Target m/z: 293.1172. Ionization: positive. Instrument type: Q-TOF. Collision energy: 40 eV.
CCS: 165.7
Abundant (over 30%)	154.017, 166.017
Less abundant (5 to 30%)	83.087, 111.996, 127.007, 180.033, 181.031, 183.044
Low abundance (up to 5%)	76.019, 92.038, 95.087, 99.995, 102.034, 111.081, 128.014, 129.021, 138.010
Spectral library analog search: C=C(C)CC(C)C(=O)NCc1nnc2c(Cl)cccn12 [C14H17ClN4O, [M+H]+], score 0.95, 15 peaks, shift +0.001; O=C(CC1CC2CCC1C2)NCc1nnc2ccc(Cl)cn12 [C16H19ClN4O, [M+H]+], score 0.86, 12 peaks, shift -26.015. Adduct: [M+H]+. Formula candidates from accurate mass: C9H14F2N6O3 (+1.3 ppm), C14H17ClN4O (+2.9 ppm), C7H19F2N4O4P (-4.4 ppm); 39 CHNOPSFCl formulas within 10 ppm. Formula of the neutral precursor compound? C14H17ClN4O. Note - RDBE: 8. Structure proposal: C=C(C)CC(C)C(=O)NCc1nnc2ccc(Cl)cn12.
